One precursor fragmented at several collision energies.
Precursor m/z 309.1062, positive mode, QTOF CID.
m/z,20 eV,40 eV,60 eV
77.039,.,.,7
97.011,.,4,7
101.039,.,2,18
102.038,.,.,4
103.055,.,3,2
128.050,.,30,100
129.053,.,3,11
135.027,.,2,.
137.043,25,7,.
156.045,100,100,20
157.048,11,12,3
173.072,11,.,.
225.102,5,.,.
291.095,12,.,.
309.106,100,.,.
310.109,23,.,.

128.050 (C9H6N+) becomes the base peak at high energy, while 156.045 (C10H6NO+) holds that role at low energy.
- Adduct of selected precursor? [M+H]+
- What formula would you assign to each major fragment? 291.095 C18H15N2S+; 173.072 C10H9N2O+; 156.045 C10H6NO+; 137.043 C8H9S+; 128.050 C9H6N+
- Write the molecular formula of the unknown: C18H16N2OS
- Molecular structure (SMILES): C1(c2cccs2)CCCN1C(=O)c1cccc2cccnc12
